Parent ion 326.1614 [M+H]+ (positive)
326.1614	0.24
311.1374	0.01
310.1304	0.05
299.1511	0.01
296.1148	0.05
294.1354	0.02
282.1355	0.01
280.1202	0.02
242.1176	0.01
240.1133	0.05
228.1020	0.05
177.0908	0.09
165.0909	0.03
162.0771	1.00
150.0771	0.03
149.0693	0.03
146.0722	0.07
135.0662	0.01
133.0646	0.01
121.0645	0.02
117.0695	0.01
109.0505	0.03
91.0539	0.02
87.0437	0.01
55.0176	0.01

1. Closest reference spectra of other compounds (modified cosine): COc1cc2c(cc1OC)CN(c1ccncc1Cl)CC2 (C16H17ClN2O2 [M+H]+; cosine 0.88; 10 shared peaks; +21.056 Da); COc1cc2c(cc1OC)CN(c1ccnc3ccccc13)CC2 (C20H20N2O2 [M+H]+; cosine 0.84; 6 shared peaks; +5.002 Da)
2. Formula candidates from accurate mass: C17H19N5O2 (+0.8 ppm), C9H20F5N5O2 (+1.3 ppm), C12H20ClN9 (+3.4 ppm), C15H24N3O3P (-4.3 ppm), C16H24ClN3O2 (-4.9 ppm); 16 CHNOPSFCl formulas within 5 ppm
3. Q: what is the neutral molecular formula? C17H19N5O2
4. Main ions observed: 310.1304 C16H16N5O2+; 296.1148 C15H14N5O2+; 177.0908 C11H13O2+; 162.0771 C7H8N5+; 149.0693 C6H7N5+
5. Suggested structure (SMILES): COc1cc2c(cc1OC)CN(c1cc(C)nc3ncnn13)CC2
6. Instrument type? Orbitrap ID-X
7. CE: NCE 45%
